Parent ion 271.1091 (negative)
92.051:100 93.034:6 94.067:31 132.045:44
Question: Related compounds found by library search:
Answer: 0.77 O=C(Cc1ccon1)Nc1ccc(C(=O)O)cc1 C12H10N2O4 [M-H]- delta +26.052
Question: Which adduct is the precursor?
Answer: [M-H]-
Question: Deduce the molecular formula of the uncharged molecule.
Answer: C15H16N2O3
Question: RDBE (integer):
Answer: 9
Question: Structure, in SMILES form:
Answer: C1(C#N)(C(=O)Nc2cc(C(=O)O)ccc2C)CCCC1
Question: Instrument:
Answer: Bruker timsTOF Pro 2
Question: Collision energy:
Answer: 60 eV
Question: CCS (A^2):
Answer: 165.1
